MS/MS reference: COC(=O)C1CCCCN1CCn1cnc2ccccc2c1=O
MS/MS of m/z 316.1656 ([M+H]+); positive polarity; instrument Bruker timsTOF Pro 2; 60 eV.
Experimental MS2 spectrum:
strong (>30%): 102.0340 129.0451 [C8H5N2+] 130.0291 [C8H4NO+] 173.0718 [C10H9N2O+]
weak (<5%): 77.0388 [C6H5+] 104.0499 [C7H6N+] 110.0970 [C7H12N+] 120.0448 [C7H6NO+] 146.0608
Ion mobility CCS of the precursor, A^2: 169.7
